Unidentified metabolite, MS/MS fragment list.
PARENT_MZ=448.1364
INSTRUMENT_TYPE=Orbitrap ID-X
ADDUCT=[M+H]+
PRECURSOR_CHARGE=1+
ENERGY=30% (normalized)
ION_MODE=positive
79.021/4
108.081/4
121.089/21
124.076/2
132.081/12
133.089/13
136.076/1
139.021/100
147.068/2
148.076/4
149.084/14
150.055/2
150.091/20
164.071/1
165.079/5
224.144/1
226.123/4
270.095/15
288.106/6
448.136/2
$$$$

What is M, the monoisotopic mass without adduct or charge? 447.1286
Precursor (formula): C21H26N3O4S2+
Which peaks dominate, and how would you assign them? 288.106 C16H18NO2S+; 270.095 C16H16NOS+; 139.021 C7H7OS+; 133.089 C9H11N+; 132.081 C9H10N+
Annotate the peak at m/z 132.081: C9H10N+
Which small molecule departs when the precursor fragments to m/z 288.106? C5H8N2O2S
Molecular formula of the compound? C21H25N3O4S2
Number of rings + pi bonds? 11
What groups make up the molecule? aniline nitrogen, sulfonamide, benzene ring, pyrazole
Structure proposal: c1c(C)nn(S(=O)(=O)c2ccc(C)c(N(C)S(=O)(=O)c3ccc(C)cc3)c2C)c1C
